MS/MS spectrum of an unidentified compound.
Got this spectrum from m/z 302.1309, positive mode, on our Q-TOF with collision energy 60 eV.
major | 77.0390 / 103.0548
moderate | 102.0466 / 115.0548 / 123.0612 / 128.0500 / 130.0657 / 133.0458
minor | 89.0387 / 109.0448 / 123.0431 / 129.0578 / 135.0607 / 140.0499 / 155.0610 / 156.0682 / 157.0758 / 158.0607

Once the [M+H]+ adduct is accounted for, M = 302.1309 - 1.0073 = 301.1236 Da.
formula_candidates=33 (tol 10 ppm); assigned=C16H16FN3O2; error=+3.2 ppm; rdbe=10
Annotated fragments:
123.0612 C8H8F+, loss of C8H9N3O2
77.0390 C6H5+, loss of C10H12FN3O2; phenyl
Bond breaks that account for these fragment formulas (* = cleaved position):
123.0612 *C(F)Cc1ccccc1
77.0390 *c1ccccc1
It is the C16H16FN3O2 compound drawn as CCCc1nc(-c2noc(C(F)Cc3ccccc3)n2)co1.
